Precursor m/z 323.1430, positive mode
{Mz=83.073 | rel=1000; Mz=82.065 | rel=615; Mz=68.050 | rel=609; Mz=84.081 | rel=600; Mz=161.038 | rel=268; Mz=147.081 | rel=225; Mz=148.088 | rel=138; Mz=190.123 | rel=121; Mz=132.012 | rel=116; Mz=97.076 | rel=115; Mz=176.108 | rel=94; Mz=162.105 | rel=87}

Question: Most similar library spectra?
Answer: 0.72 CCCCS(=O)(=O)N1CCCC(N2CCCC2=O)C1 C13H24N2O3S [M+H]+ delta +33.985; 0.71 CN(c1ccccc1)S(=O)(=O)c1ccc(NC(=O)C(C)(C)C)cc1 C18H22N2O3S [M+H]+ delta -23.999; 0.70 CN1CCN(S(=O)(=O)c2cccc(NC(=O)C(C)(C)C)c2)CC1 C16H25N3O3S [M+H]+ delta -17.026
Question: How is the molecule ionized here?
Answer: [M+H]+
Question: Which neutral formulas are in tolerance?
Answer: C14H16F2N6O (+1.1 ppm), C16H22N2O3S (+1.9 ppm), C15H27ClO3S (-3.8 ppm), C11H22F4N2O2S (+5.9 ppm), C9H19FN8O2S (+6.7 ppm); 44 CHNOPSFCl formulas within 10 ppm
Question: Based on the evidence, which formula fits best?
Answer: C16H22N2O3S
Question: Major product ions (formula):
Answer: 190.123 C12H16NO+, 161.038 C5H9N2O2S+, 148.088 C10H12O+, 147.081 C10H11O+, 84.081 C5H10N+, 83.073 C5H9N+, 82.065 C5H8N+, 68.050 C4H6N+
Question: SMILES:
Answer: c1(C2CCN(S(=O)(=O)CCCC#N)CC2)ccc(OC)cc1
Question: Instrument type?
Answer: Bruker timsTOF Pro 2
Question: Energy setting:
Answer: 40 eV
Question: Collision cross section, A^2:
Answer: 175.3
